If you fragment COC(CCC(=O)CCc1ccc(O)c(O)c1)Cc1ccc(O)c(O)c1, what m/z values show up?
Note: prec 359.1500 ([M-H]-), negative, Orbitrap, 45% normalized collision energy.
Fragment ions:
strong (>30%): 83.050 121.029 109.029 205.086
medium (5-30%): 237.112 147.045
weak (<5%): 95.050 135.045 57.034
